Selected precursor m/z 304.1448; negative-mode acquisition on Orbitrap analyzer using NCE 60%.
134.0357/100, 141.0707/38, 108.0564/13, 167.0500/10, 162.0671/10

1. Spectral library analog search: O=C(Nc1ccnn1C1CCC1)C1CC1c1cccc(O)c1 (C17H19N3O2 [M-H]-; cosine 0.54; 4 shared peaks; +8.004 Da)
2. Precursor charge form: [M-H]-
3. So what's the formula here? C19H19N3O
4. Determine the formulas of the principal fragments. 167.0500 C12H7O-; 162.0671 C8H8N3O-; 141.0707 C11H9-; 134.0357 C6H4N3O-; 108.0564 C5H6N3-
5. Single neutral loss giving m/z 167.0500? C7H11N3
6. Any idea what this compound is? CDK5 inhibitor 20-223
7. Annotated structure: O=C(Cc1ccc2ccccc2c1)Nc1cc(C2CCC2)[nH]n1
